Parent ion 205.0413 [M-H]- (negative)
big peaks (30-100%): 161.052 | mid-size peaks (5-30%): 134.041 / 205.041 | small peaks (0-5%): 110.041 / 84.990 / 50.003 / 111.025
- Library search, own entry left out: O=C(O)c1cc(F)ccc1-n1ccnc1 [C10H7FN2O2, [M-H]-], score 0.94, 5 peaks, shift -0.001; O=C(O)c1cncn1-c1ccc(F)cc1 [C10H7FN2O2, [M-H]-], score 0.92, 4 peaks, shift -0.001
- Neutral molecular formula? C10H7FN2O2
- Main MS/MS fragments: 161.052 C9H6FN2-
- Which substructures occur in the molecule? carboxylic acid, benzene ring, pyrazole, aryl fluoride
- Tentative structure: O=C(O)c1cnn(-c2ccc(F)cc2)c1
- MS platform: Orbitrap ID-X
- Collision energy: NCE 20
